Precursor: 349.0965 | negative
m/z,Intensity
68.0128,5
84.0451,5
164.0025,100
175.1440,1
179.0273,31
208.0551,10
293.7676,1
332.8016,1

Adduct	[M-H]-
Formula	C17H19ClN2O4
Precursor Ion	C17H18ClN2O4-
Name	2-(4-chlorophenyl)-3-[(3,5-dimethyl-1,2-oxazol-4-yl)(methyl)carbamoyl]-2-methylpropanoic acid
Smiles	Cc1noc(C)c1N(C)C(=O)CC(C)(C(=O)O)c1ccc(Cl)cc1
Instrument	Bruker timsTOF Pro 2
Collision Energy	40 eV
Ccs	279.1
